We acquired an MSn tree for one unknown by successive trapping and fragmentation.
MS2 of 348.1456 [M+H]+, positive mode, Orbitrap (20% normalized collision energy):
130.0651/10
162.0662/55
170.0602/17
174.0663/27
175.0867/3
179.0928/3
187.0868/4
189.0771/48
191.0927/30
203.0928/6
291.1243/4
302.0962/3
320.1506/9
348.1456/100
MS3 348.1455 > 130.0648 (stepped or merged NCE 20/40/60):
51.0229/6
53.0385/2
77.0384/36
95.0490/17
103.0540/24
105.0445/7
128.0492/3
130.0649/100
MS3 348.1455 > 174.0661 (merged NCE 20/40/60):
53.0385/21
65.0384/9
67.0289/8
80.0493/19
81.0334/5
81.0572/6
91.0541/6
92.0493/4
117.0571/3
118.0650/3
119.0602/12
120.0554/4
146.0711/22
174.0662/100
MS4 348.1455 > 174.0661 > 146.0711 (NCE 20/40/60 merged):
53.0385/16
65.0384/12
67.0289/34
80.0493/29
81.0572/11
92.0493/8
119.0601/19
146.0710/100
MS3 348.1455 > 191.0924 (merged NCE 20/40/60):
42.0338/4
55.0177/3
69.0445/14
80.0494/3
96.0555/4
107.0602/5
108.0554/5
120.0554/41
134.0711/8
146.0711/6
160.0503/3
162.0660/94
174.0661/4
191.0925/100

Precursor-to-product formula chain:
C19H18N5O2+ -(C10H10N4O2)-> C9H8N+
C19H18N5O2+ -(C10H10N2O)-> C9H8N3O+ -(CO)-> C8H8N3+
C19H18N5O2+ -(C10H7NO)-> C9H11N4O+
formula: C19H17N5O2
smiles: O=C(Cc1c[nH]c2ccccc12)N1CCc2nc3cc[nH]n3c(=O)c2C1
